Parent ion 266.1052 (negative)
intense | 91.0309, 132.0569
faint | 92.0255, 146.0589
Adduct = [M-H]-
Formula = C14H13N5O
Fragments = 132.0569 C7H6N3-, 91.0309 C5H3N2-
Smiles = Cc1ccnc(NC(=O)c2ccc3nnc(C)n3c2)c1
Instrument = Bruker timsTOF Pro 2
Collision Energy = 40 eV
Ccs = 167.8
